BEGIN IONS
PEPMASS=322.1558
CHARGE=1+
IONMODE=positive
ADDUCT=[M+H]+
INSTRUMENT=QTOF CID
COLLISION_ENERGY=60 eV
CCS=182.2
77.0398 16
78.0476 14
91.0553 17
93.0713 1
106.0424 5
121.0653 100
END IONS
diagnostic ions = 121.0653 = methoxybenzyl; 91.0553 = benzyl/tropylium; 77.0398 = phenyl
formula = C19H19N3O2
smiles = COc1ccc(CNc2nccn(-c3cccc(C)c3)c2=O)cc1
